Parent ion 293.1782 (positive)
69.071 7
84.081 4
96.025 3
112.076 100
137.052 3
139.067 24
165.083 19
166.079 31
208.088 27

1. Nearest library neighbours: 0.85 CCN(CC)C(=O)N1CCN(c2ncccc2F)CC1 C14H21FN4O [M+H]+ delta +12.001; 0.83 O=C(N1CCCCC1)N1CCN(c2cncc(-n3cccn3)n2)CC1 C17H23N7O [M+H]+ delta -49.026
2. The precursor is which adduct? [M+H]+
3. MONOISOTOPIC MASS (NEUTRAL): 292.1699
4. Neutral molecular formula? C15H21FN4O
5. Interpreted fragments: 208.088 C10H11FN3O+, 166.079 C8H9FN3+, 112.076 C6H10NO+
6. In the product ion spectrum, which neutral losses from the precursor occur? C5H11N (piperidine) to 208.088
7. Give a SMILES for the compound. O=C(N1CCCCC1)N1CCN(c2ncccc2F)CC1
8. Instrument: Bruker timsTOF Pro 2
9. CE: 40 eV
10. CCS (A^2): 161.2
